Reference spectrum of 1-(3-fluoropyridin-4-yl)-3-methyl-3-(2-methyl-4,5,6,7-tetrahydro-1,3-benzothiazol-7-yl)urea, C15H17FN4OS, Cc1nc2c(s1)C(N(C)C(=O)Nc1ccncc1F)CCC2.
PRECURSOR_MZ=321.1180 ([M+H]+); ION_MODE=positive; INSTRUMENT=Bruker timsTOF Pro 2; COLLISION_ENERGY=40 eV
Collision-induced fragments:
(77.039,25) (111.027,279)[C6H7S+] (113.052,383)[C5H6FN2+] (139.031,36)[C6H4FN2O+] (152.054,1000)
CCS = 171.9
